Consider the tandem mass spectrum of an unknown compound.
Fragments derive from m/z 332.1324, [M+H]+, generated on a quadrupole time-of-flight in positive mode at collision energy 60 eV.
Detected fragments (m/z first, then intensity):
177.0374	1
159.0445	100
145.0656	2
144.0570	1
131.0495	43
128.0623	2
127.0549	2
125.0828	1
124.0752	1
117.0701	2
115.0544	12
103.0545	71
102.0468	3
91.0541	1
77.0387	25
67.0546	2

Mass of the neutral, [M+H]+ basis: 332.1324 - 1.0073 = 331.1251 Da
Taking C18H21NO3S from the 53 candidates at 10 ppm (+2.7 ppm error, RDBE 9).
Formulas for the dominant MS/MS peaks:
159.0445 C10H7O2+, loss of C8H15NOS
131.0495 C9H7O+, loss of C9H15NO2S
115.0544 C9H7+, loss of C9H15NO3S
103.0545 C8H7+, loss of C10H15NO3S
77.0387 C6H5+, loss of C12H17NO3S; phenyl
Solution: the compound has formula C18H21NO3S and SMILES CSCc1c(C(=O)N2CCOC3CCCC32)oc2ccccc12.
